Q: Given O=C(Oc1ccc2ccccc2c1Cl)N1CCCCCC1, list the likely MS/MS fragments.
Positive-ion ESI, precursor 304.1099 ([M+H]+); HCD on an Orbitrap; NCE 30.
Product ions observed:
55.0540, 14 | 70.0648, 3 | 83.0852, 16 | 98.0961, 12 | 126.0910, 100
